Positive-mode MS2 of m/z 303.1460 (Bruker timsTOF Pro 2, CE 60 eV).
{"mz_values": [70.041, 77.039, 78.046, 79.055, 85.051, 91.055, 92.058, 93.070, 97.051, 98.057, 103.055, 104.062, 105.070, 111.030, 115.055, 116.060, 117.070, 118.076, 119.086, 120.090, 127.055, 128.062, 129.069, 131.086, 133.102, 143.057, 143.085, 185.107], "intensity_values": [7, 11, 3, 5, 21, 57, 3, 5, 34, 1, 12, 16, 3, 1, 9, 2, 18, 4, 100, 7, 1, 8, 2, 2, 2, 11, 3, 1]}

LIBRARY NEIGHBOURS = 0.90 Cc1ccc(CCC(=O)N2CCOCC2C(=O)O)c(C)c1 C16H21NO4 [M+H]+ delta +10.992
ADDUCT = [M+H]+
NEUTRAL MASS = 302.1379
FORMULA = C15H18N4O3
FRAGMENTS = 119.086 C9H11+, 117.070 C9H9+, 104.062 C8H8+, 103.055 C8H7+, 97.051 C3H5N4+, 91.055 C7H7+, 85.051 C2H5N4+, 77.039 C6H5+
DIAGNOSTIC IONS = 91.055 = benzyl/tropylium, 77.039 = phenyl
SMILES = O=C(CCc1ccc(C)cc1C)Nc1ncn(CC(=O)O)n1
